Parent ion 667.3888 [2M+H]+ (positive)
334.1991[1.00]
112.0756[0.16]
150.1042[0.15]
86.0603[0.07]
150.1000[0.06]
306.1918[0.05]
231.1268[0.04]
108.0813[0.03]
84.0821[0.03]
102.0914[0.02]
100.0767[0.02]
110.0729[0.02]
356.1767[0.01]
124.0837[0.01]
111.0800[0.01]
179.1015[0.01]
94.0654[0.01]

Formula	C15H23N7O2
Precursor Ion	C30H47N14O4+
Fragments	334.1991 C15H24N7O2+; 150.1042 C8H12N3+; 86.0603 C4H8NO+
Smiles	CN(CCO)Cc1cn(C2CCCN(c3cnn(C)c3)C2=O)nn1
Instrument	Bruker timsTOF Pro 2
Collision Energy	20/40/60 eV combined
Ccs	243.4
